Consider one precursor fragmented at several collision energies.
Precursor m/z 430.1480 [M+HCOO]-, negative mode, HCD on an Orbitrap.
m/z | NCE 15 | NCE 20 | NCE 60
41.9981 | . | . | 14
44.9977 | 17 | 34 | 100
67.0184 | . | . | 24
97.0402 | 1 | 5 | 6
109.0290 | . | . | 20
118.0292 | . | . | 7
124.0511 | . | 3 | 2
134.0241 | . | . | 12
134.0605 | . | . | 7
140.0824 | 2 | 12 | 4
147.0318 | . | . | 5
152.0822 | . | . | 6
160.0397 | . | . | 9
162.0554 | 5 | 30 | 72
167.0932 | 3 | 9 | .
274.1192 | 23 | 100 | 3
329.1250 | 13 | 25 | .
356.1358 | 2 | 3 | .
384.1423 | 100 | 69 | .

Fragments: 384.1423 C17H18N7O4-; 274.1192 C14H16N3O3-; 162.0554 C9H8NO2-; 134.0241 C7H4NO2-; 109.0290 C6H5O2-; 67.0184 C4H3O-; 41.9981 CNO-
Formula: C17H19N7O4
Smiles: Cc1oc(-c2ccco2)nc1CC(=O)N1CCN(C(=O)Cn2cnnn2)CC1
